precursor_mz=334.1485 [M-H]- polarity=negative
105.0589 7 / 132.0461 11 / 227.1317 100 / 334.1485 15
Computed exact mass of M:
335.1555
Candidate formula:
C18H25NO3S
Note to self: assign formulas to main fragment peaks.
227.1317 C15H17NO-, 132.0461 C8H6NO-, 105.0589 C7H7N-
What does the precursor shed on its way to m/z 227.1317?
C3H7O2S
Contained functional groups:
amide; methoxy; benzene ring
Best-matching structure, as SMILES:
COCCS(=O)Cc1cccc(NC(=O)C2CC3CCC2C3)c1
Which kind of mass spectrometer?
Bruker timsTOF Pro 2
Energy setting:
stepped 20/40/60 eV
CCS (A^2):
182.9
